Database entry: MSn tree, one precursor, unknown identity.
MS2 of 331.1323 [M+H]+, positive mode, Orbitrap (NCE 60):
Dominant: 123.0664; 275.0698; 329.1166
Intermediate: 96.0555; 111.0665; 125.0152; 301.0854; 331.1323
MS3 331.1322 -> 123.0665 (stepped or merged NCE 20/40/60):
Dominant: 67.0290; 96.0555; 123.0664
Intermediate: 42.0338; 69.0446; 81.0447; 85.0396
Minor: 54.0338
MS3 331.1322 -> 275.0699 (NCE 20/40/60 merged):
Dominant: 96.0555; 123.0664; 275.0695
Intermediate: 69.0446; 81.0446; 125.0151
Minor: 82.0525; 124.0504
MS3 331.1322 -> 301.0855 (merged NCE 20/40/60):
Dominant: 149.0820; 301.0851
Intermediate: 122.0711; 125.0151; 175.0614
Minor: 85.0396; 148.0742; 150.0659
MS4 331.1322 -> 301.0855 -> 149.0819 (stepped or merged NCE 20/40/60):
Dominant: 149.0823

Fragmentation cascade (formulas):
C17H20ClN4O+ -(C12H13ClO)-> C5H7N4+
C17H20ClN4O+ -(C4H8)-> C13H12ClN4O+
C17H20ClN4O+ -(C2H6)-> C15H14ClN4O+ -(C8H5ClO)-> C7H9N4+
Formula: C17H19ClN4O
Name: 2-(4-CHLOROPHENYL)-N-[2-(PIPERIDIN-1-YL)PYRIMIDIN-5-YL]ACETAMIDE
Smiles: O=C(Cc1ccc(Cl)cc1)Nc1cnc(N2CCCCC2)nc1
